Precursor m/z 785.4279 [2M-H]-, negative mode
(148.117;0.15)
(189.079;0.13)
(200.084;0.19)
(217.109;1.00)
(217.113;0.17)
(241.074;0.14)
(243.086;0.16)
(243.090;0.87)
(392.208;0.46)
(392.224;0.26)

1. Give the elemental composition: C22H27N5O2
2. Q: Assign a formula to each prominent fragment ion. 392.208 C22H26N5O2-; 243.090 C12H11N4O2-; 217.109 C11H13N4O-
3. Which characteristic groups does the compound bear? amide, benzene ring, pyrazole, pyrimidine
4. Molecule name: 6-{2-[(2,6-diethylphenyl)carbamoyl]ethyl}-5,7-dimethylpyrazolo[1,5-a]pyrimidine-3-carboxamide
5. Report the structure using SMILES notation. CCc1cccc(CC)c1NC(=O)CCc1c(C)nc2c(C(N)=O)cnn2c1C
6. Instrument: Bruker timsTOF Pro 2
7. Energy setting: 60 eV
8. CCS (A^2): 280.2
